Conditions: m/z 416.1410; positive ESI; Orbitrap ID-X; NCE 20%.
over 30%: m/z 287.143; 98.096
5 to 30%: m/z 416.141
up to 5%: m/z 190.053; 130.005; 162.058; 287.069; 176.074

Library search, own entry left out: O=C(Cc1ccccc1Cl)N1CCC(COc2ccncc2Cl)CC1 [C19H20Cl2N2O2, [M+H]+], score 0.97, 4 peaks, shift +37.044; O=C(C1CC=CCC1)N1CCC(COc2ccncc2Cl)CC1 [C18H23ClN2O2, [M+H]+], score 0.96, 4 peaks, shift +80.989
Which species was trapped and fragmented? [M+H]+
Neutral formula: C18H26ClN3O4S
Can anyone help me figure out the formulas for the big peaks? 287.143 C13H23N2O3S+; 190.053 C7H12NO3S+; 98.096 C6H12N+
Predicted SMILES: CS(=O)(=O)N1CCC(C(=O)N2CCC(COc3ccncc3Cl)CC2)CC1
Library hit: 3-chloro-4-{[1-(1-methanesulfonylpiperidine-4-carbonyl)piperidin-4-yl]methoxy}pyridine
